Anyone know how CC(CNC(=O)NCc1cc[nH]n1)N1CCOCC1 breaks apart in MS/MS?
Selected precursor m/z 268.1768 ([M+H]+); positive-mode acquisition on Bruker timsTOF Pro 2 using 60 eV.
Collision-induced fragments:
# SMALL, up to 5%
70.065 101.071
# MEDIUM, 5 to 30%
88.075 128.108
# LARGE, over 30%
81.045
